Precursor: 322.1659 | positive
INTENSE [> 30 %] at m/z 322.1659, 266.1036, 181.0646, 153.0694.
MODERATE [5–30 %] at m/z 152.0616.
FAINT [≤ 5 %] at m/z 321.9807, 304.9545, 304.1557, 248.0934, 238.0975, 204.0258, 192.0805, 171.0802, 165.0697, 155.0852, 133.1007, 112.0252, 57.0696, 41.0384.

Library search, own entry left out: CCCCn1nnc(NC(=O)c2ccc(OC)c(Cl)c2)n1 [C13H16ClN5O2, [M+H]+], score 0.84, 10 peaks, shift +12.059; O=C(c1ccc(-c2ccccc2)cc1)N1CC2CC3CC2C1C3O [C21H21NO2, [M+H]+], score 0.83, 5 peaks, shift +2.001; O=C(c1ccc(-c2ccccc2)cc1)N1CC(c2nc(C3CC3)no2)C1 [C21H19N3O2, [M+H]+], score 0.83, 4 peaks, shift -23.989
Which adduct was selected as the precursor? [M+H]+
Monoisotopic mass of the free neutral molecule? 321.1590
Which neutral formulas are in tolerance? C18H27NS2 (+0.4 ppm), C18H19N5O (-1.0 ppm), C13H19F4N5 (+3.0 ppm), C17H23NO5 (+3.1 ppm), C15H25F2NO2S (+3.8 ppm); 12 CHNOPSFCl formulas within 5 ppm
Write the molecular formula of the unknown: C18H19N5O
Label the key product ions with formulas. 266.1036 C14H12N5O+, 181.0646 C13H9O+, 155.0852 C12H11+, 153.0694 C12H9+, 152.0616 C12H8+
Deduced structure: CCCCn1nnc(NC(=O)c2ccc(-c3ccccc3)cc2)n1
Instrument: Orbitrap ID-X
Collision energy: merged NCE 20/30/60
